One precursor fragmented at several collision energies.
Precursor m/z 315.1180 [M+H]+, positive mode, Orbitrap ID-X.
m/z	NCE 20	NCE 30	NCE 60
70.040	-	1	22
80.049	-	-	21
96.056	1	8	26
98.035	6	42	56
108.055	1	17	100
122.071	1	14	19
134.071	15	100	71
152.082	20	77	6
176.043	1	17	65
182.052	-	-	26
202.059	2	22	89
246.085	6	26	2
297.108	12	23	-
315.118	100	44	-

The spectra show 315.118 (C12H14F3N6O+) as the strongest signal at low energy, with 108.055 (C5H6N3+) taking its place at high energy.
Question: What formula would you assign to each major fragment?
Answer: 297.108 C12H12F3N6+; 246.085 C10H11F3N3O+; 202.059 C8H7F3N3+; 182.052 C8H6F2N3+; 176.043 C6H5F3N3+; 152.082 C7H10N3O+; 134.071 C7H8N3+; 122.071 C6H8N3+
Question: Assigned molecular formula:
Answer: C12H13F3N6O
Question: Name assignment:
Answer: N-{[(2R,5S)-5-(1H-1,2,4-triazol-5-yl)oxolan-2-yl]methyl}-4-(trifluoromethyl)pyrimidin-2-amine
Question: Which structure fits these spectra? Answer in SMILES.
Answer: FC(F)(F)c1ccnc(NCC2CCC(c3ncn[nH]3)O2)n1
